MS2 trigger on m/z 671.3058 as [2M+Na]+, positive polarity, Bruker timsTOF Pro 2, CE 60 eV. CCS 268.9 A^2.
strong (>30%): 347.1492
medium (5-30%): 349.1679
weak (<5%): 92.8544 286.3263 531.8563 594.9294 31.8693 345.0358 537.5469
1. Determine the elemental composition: C18H20N4O2
